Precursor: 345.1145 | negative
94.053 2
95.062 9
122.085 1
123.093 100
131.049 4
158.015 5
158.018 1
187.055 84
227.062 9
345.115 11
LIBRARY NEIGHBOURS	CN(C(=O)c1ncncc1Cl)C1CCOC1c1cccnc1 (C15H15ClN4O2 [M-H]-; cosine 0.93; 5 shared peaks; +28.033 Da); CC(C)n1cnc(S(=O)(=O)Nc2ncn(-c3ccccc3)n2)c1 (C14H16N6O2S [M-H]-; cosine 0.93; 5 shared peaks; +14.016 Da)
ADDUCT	[M-H]-
FORMULA	C15H18N6O2S
SMILES	CCn1nc(C)c(S(=O)(=O)Nc2ncn(-c3ccccc3)n2)c1C
INSTRUMENT	Bruker timsTOF Pro 2
COLLISION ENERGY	40 eV
CCS	181.7
